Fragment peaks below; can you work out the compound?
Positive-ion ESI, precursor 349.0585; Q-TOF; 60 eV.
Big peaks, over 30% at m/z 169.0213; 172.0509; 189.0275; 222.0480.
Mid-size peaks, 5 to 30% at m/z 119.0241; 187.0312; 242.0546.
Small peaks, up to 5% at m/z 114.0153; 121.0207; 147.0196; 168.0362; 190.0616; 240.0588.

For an [M+H]+ ion, the uncharged species has mass 349.0585 - 1.0073 = 348.0512 Da.
Accurate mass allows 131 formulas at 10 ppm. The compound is C12H11F3N4O3S (+2.4 ppm, 8 rings plus double bonds).
Fragment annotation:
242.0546 C10H7F3N3O+, loss of C2H5NO2S
172.0509 C9H6N3O+, loss of C3H6F3NO2S
119.0241 C6H3N2O+, loss of C6H9F3N2O2S
Explained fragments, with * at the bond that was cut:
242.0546 *CC(*)c1nc(-c2ccnc(C(F)(F)F)c2)no1
ID: CN1CCC(c2nc(-c3ccnc(C(F)(F)F)c3)no2)S1(=O)=O  FORMULA: C12H11F3N4O3S
Chiral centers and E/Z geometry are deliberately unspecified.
